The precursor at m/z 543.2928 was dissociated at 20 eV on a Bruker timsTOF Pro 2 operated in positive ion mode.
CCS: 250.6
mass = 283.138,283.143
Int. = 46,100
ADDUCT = [2M+Na]+
NEUTRAL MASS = 260.1525
FORMULA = C15H20N2O2
